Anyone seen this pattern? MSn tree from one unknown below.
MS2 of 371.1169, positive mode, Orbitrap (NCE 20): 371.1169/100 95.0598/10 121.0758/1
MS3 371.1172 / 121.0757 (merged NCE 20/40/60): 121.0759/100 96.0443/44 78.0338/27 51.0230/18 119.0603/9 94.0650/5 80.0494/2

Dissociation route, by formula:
C18H19N4O3S+, minus C11H10N2O3S gives C7H9N2+
- How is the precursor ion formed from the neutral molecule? [M+H]+
- What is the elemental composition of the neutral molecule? C18H18N4O3S
- Proposed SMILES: O=c1ccc2cc(S(=O)(=O)N3CCN(c4ccccn4)CC3)ccc2[nH]1
- Identify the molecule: 6-{[4-(PYRIDIN-2-YL)PIPERAZIN-1-YL]SULFONYL}-1,2-DIHYDROQUINOLIN-2-ONE
